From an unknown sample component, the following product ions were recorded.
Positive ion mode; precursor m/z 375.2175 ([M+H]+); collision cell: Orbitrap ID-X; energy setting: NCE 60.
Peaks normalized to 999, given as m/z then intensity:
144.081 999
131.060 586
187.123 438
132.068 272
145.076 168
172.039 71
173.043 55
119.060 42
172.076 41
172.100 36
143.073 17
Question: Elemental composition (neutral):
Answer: C23H26N4O
Question: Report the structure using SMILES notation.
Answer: CC(C)CC(NC(=O)Cc1cn(C)c2ccccc12)c1nc2ccccc2[nH]1
